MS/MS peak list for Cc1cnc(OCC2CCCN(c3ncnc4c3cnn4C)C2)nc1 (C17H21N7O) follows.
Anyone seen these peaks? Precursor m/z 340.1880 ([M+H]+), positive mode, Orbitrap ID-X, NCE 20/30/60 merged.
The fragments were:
strong (>30%): 176.0930 230.1401
medium (5-30%): 162.0773 202.1087 340.1878
weak (<5%): 44.0495 79.0541 81.0697
